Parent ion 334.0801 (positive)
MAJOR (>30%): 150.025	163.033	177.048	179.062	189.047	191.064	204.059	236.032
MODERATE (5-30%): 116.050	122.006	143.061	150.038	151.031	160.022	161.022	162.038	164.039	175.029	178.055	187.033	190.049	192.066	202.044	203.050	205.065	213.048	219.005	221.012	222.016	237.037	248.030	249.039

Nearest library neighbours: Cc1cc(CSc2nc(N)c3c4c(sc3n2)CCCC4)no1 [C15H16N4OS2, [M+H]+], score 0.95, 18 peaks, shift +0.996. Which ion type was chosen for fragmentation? [M+H]+. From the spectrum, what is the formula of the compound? C14H15N5OS2. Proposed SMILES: Cc1nnc(CSc2nc(N)c3c4c(sc3n2)CCCC4)o1. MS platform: Bruker timsTOF Pro 2. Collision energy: 60 eV. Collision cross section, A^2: 174.3.
